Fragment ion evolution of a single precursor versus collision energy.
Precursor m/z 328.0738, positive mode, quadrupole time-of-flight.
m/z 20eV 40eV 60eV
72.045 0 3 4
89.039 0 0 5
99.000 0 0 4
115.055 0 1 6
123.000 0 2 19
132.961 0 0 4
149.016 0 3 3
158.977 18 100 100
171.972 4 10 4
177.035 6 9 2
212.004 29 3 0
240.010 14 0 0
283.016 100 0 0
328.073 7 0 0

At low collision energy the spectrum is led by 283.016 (C11H9Cl2N4O+); at high energy, 158.977 (C7H5Cl2+) takes over.
adduct: [M+H]+
fragments: 283.016 C11H9Cl2N4O+, 240.010 C10H8Cl2N3+, 158.977 C7H5Cl2+, 123.000 C7H4Cl+
formula: C13H15Cl2N5O
smiles: CN(C)C(=O)NCc1cn(Cc2c(Cl)cccc2Cl)nn1
